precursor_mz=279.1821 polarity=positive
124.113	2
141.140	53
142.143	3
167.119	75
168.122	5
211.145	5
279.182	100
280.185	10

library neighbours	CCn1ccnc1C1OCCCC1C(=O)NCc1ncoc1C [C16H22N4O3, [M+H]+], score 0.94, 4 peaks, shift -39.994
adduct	[M+H]+
candidate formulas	C14H22N4O2 (+2.0 ppm), C12H27N2O3P (-4.0 ppm), C13H27ClN2O2 (-4.6 ppm), C9H23ClN8 (+5.0 ppm); 7 CHNOPSFCl formulas within 10 ppm
formula	C14H22N4O2
fragments	167.119 C9H15N2O+, 141.140 C8H17N2+
smiles	Cc1cc(CNC(=O)N2CCC3CCN(C)CC32)on1
instrument	Bruker timsTOF Pro 2
collision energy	20 eV
ccs	166.0
